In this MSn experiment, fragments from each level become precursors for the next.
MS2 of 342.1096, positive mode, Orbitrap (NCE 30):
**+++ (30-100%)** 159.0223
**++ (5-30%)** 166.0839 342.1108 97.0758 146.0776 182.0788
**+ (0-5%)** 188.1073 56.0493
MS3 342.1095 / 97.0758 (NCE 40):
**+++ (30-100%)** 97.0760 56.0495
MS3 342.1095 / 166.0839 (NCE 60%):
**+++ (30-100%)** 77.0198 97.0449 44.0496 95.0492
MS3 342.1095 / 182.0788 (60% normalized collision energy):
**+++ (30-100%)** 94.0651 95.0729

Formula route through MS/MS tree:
C12H19F3N3O3S+, minus C7H10F3NO3S gives C5H9N2+
C12H19F3N3O3S+, minus C5H8N2O3S gives C7H11F3N+
C12H19F3N3O3S+, minus C5H8N2O2S gives C7H11F3NO+
1. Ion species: [M+H]+
2. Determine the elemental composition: C12H18F3N3O3S
3. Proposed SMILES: Cc1c(S(=O)(=O)N2CCCC(O)(C(F)(F)F)CC2)cnn1C
